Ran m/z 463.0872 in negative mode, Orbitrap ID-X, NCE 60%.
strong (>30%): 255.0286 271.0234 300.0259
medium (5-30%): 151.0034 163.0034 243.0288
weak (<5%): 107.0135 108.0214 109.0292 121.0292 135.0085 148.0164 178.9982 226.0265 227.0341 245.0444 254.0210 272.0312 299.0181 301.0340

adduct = [M-H]-
neutral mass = 464.0955
precursor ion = C21H19O12-
fragments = 300.0259 C15H8O7-; 271.0234 C14H7O6-; 255.0286 C14H7O5-
diagnostic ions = 151.0034 = flavonoid A-ring RDA ion (1,3A-)
formula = C21H20O12
rdbe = 12
class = Phenylpropanoids and polyketides > Flavonoids > Flavonoid glycosides
np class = Shikimates and Phenylpropanoids / Flavonoids
groups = phenol, alcohol, glycoside, benzene ring
smiles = O=c1c(OC2OC(CO)C(O)C(O)C2O)c(-c2ccc(O)c(O)c2)oc2cc(O)cc(O)c12
reported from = Hypericum perforatum, Malus pumila, Malus domestica, Crataegus monogyna and 1006 more
